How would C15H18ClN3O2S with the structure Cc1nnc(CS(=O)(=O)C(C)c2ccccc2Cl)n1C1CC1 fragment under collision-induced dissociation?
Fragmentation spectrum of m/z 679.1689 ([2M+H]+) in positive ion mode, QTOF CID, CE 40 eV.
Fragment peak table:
- MAJOR (30-100%): 202.064 [C7H12N3O2S+]	340.088 [C15H19ClN3O2S+]	137.096
- MODERATE (5-30%): 139.032
- MINOR (0-5%): 138.106	122.071 [C6H8N3+]
Ion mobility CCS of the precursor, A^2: 246.3
